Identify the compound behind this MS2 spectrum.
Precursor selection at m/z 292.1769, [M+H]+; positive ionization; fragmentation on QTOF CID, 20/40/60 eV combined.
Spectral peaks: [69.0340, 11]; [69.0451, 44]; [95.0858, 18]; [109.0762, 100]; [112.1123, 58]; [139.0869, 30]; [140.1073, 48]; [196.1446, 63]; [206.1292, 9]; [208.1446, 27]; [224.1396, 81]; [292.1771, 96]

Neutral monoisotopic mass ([M+H]+): 292.1769 - 1.0073 = 291.1696 Da
Q: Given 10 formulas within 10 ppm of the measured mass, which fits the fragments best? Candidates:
C14H21N5O2 +0.3 ppm, 100%
C9H22ClN9 +3.3 ppm, 69%
C11H22FN5O3 -3.6 ppm, 76%
C12H26N3O3P -5.3 ppm, 76%
C12H20F3N5 +8.7 ppm, 45%
Best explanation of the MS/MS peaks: C14H21N5O2 (+0.3 ppm, RDBE 7).
Subformula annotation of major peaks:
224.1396 C11H18N3O2+, loss of C3H4N2
196.1446 C10H18N3O+, loss of C4H4N2O
140.1073 C8H14NO+, loss of C6H8N4O
139.0869 C7H11N2O+, loss of C7H11N3O
112.1123 C7H14N+, loss of C7H8N4O2
109.0762 C6H9N2+, loss of C8H13N3O2
69.0451 C3H5N2+, loss of C11H17N3O2
Matched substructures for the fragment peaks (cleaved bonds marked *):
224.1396 *C(C)(C)C(=O)NC(c1nc(C)no1)C(C)C
140.1073 *C(NC(=O)C(*)(C)C)C(C)C
139.0869 *C(c1nc(C)no1)C(C)C
109.0762 *C(C)(C)n1cccn1
These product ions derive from Cc1noc(C(NC(=O)C(C)(C)n2cccn2)C(C)C)n1, molecular formula C14H21N5O2.
